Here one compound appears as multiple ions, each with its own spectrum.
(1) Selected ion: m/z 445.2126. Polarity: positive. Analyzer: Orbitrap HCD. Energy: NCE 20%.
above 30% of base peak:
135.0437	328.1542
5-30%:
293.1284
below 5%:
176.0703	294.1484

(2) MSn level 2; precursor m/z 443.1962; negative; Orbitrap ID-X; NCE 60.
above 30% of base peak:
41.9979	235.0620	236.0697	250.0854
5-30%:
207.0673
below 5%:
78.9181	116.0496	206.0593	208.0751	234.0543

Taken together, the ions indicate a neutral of 444.2053 from 445.2126 as [M+H]+, 444.2035 from 443.1962 as [M-H]-.
- Determine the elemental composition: C27H28N2O4
- Can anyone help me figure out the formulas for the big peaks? from the [M+H]+ precursor, 328.1542 C19H22NO4+; 293.1284 C18H17N2O2+; 135.0437 C8H7O2+
- Any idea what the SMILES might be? CCOc1ccc(C(CNC(=O)c2ccccc2OC)c2c[nH]c3ccccc23)cc1OC
